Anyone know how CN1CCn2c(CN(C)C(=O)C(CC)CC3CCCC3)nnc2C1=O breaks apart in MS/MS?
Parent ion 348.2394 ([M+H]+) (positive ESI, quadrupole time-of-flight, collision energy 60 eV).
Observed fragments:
69.070(94)
81.071(35)
83.086(337)
111.056(144)
125.083(44)
128.083(36)
153.078(1000)
180.089(43)
